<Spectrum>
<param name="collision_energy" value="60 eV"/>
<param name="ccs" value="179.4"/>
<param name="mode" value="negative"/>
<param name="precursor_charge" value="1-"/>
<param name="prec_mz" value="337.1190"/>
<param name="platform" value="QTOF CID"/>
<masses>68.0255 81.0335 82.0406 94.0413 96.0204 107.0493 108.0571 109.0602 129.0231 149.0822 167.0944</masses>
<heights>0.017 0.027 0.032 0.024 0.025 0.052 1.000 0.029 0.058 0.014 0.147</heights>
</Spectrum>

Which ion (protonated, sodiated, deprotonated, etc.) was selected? [M-H]-. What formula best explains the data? C14H19ClN6O2. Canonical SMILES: Cc1nn(CC(=O)NCC2CCC(c3ncn[nH]3)O2)c(C)c1Cl.
